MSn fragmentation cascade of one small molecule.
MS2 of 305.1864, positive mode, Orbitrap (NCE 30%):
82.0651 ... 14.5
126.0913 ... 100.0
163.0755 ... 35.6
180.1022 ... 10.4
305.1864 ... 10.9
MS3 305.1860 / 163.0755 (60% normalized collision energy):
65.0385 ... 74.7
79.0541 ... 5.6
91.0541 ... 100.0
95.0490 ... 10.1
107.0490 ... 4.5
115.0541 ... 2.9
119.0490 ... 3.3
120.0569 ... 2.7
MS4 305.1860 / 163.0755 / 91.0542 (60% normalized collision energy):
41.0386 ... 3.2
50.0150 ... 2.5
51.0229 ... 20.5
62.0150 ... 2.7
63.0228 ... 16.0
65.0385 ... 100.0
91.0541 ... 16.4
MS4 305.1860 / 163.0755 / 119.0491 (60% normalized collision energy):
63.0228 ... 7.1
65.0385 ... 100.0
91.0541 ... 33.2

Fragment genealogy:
C17H25N2O3+, minus C7H14N2O gives C10H11O2+, minus C3H4O2 gives C7H7+
C17H25N2O3+, minus C7H14N2O gives C10H11O2+, minus C2H4O gives C8H7O+
- Adduct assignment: [M+H]+
- Composition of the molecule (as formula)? C17H24N2O3
- Structure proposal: O=C(CCC1CCNC1)NCCc1ccc2c(c1)OCCO2
